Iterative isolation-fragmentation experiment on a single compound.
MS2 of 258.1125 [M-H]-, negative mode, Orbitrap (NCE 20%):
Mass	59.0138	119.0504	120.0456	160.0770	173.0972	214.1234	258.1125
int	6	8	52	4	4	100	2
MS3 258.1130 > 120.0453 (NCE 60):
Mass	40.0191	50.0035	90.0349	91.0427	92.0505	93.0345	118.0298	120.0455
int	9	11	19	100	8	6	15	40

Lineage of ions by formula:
C15H16NO3- -(C8H10O2)-> C7H6NO-
Molecular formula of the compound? C15H17NO3. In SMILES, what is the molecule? C(C(=O)O)C(C=CC=CC)Nc1ccc(C=O)cc1.
